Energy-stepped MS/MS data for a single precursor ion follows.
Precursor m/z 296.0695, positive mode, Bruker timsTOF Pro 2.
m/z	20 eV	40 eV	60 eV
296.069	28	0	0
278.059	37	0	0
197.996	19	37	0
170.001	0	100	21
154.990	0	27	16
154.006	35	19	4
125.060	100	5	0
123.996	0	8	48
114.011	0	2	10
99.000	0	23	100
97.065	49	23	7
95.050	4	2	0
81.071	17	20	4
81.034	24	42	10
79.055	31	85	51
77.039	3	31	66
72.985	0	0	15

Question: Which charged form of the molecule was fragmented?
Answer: [M+H]+
Question: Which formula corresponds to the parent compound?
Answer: C14H14ClNO4
Question: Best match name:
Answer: 3-chloro-5-{7-oxabicyclo[2.2.1]heptane-2-amido}benzoic acid
Question: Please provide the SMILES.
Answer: O=C(O)c1cc(Cl)cc(NC(=O)C2CC3CCC2O3)c1
